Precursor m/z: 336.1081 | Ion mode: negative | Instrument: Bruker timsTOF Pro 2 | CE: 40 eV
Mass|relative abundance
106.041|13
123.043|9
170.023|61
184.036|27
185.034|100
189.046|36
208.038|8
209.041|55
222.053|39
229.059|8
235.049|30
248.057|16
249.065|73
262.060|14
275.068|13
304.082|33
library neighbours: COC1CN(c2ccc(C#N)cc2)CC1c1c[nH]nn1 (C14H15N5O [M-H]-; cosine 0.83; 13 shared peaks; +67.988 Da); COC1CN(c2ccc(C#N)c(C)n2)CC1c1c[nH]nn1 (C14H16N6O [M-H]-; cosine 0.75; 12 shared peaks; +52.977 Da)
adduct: [M-H]-
formula: C15H14F3N5O
precursor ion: C15H13F3N5O-
groups: methoxy, aniline nitrogen, nitrile, benzene ring, pyrrolidine, trifluoromethyl
smiles: COC1CN(c2ccc(C#N)c(C(F)(F)F)c2)CC1c1c[nH]nn1
